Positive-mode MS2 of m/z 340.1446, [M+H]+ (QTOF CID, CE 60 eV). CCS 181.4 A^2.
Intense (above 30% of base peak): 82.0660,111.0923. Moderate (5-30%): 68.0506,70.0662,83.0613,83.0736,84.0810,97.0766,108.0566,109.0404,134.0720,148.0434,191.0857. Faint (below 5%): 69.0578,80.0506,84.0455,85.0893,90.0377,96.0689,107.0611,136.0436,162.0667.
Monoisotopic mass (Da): 339.1365
Looking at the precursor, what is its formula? C14H22N5O3S+
Label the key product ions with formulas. 148.0434 C5H10NO2S+, 111.0923 C6H11N2+, 108.0566 C5H6N3+, 97.0766 C5H9N2+, 82.0660 C5H8N+
Composition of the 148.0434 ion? C5H10NO2S+
Loss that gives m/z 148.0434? C9H12N4O
Elemental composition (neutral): C14H21N5O3S
What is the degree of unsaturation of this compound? 7
Can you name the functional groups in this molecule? tertiary amine; sulfonamide; pyrazole
Connectivity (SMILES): Cn1cc(-c2cc(CN3CCCN(S(C)(=O)=O)CC3)on2)cn1
